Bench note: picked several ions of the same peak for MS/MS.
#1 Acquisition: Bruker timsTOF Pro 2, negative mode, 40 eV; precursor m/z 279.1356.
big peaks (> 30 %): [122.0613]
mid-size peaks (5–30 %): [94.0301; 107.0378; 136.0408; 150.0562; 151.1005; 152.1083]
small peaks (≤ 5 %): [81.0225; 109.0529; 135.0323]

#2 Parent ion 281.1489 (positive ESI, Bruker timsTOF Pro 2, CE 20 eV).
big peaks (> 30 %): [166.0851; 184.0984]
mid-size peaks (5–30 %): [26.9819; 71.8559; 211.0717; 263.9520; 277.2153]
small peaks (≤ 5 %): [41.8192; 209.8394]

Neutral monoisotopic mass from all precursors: 280.1429 from 279.1356 as [M-H]-, 280.1416 from 281.1489 as [M+H]+.
{"formula": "C14H20N2O4", "fragments": "from the [M-H]- precursor, 150.0562 C8H8NO2-; 136.0408 C7H6NO2-; 122.0613 C7H8NO-; 107.0378 C6H5NO-; 94.0301 C5H4NO-", "smiles": "CCC(CC)c1cc(C(=O)N(CC(=O)O)C2CC2)on1"}
